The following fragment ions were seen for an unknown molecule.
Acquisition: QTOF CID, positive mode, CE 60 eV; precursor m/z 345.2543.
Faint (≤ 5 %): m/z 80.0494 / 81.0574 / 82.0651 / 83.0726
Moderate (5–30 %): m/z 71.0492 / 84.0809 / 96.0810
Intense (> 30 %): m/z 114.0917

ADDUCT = [M+H]+
FORMULA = C21H32N2O2
SMILES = Cc1ccc(CCC2CCN(C(=O)CN3CCC(CO)C3)CC2)cc1
NAME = 2-[3-(hydroxymethyl)pyrrolidin-1-yl]-1-{4-[2-(4-methylphenyl)ethyl]piperidin-1-yl}ethan-1-one
